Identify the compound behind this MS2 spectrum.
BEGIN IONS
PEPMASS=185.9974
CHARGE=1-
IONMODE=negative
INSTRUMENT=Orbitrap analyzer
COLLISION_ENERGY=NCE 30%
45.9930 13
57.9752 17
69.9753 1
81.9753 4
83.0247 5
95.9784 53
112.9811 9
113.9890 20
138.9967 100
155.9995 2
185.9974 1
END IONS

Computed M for [M-H]-: 185.9974 + 1.0073 = 187.0047
4 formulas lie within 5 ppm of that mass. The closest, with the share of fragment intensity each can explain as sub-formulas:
C4H7ClFNO4 -0.5 ppm, 87%
C8HF4N +0.9 ppm, 0%
C3H7F2N3S2 -1.4 ppm, 8%
C5H5N3O3S -2.6 ppm, 100%
m/z 81.9753: C3NS- (C5H5N3O3S); unassigned (C4H7ClFNO4).
Fragment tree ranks C5H5N3O3S first (-2.6 ppm, RDBE 5).
Taking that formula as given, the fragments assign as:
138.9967 C5H3N2OS-, loss of HNO2
113.9890 C3H2N2OS-, loss of C2H2NO2
112.9811 C3HN2OS-, loss of C2H3NO2
95.9784 C3N2S-, loss of C2H4NO3
81.9753 C3NS-, loss of C2H4N2O3
45.9930 NO2-, loss of C5H4N2OS
Portions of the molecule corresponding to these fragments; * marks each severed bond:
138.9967 *c1cnc(NC(C)=O)s1
113.9890 *c1ncc([N+](*)=O)s1
112.9811 *c1ncc([N+](*)=O)s1
95.9784 *Nc1ncc(*)s1
Record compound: Nithiamide [C5H5N3O3S] CC(=O)Nc1ncc([N+](=O)[O-])s1
